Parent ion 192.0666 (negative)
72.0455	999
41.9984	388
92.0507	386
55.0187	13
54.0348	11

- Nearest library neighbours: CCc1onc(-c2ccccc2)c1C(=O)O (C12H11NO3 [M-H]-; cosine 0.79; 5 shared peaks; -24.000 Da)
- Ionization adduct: [M-H]-
- Anyone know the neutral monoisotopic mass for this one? 193.0739
- Formula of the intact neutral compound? C10H11NO3
- What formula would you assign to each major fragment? 92.0507 C6H6N-, 72.0455 C3H6NO-, 41.9984 CNO-
- Elucidated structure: c1cc(NC(=O)CC)cc(C(=O)O)c1
- Which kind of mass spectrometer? Orbitrap ID-X
- Collision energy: NCE 60
